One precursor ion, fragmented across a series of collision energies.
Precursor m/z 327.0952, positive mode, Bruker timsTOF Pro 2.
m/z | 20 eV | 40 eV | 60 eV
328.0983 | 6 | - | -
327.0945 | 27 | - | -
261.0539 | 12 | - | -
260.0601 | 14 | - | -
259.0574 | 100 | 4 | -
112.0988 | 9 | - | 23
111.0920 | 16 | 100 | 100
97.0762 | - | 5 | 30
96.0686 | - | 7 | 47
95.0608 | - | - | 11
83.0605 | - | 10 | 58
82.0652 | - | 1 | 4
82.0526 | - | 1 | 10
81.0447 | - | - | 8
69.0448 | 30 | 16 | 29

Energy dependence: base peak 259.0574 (C10H15N2O2S2+) at low CE -> 111.0920 (C6H11N2+) at high CE.
1. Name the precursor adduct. [M+H]+
2. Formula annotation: C13H18N4O2S2
3. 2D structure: CCN1CCN(S(=O)(=O)c2cccs2)CC1c1ncc[nH]1
